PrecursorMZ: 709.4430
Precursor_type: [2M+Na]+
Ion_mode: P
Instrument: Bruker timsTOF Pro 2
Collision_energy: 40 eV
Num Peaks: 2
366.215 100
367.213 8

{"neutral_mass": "343.2260", "formula": "C20H29N3O2", "precursor_ion": "C40H58N6NaO4+"}
